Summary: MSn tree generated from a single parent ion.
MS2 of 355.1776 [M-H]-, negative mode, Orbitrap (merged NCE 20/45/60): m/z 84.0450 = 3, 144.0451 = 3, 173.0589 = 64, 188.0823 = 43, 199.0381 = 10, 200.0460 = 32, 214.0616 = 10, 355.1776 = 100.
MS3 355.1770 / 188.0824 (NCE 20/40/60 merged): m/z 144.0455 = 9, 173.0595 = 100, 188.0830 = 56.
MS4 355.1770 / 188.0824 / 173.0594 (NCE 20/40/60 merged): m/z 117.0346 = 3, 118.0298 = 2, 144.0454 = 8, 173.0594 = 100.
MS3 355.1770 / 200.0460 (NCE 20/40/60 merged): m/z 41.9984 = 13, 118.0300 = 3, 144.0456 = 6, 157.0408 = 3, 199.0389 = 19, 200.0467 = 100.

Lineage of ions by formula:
C19H23N4O3-, minus C9H13NO2 gives C10H10N3O-, minus CH3 gives C9H7N3O-
C19H23N4O3-, minus C9H17NO gives C10H6N3O2-
Neutral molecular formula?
C19H24N4O3
Assigned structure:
COc1ccccc1-c1cc(NC(=O)C(C(C)C)N2CCCC2=O)n[nH]1
